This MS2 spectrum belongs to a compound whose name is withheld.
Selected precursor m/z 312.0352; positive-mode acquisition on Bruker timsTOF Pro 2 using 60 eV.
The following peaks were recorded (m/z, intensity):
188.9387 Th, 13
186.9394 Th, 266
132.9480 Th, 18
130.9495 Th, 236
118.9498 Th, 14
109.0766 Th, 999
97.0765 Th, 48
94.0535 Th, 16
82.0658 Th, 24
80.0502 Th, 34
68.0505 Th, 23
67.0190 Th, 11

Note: [M+H]+ assumed; M = 312.0352 - 1.0073 = 311.0279 Da.
Allowing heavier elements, C12H14BrN3O2 fits at +3.2 ppm (RDBE 7).
Product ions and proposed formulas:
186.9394 C6H4BrO2+, loss of C6H11N3
130.9495 C4H4Br+, loss of C8H11N3O2
109.0766 C6H9N2+, loss of C6H6BrNO2
97.0765 C5H9N2+, loss of C7H6BrNO2
80.0502 C5H6N+, loss of C7H9BrN2O2
These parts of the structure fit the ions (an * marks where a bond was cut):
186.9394 *C(=O)c1oc(Br)cc1C
109.0766 *Cc1cnn(C)c1C
97.0765 *c1cnn(C)c1C
Answer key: 5-bromo-N-[(1,5-dimethyl-1H-pyrazol-4-yl)methyl]-3-methylfuran-2-carboxamide (C12H14BrN3O2); SMILES Cc1cc(Br)oc1C(=O)NCc1cnn(C)c1C
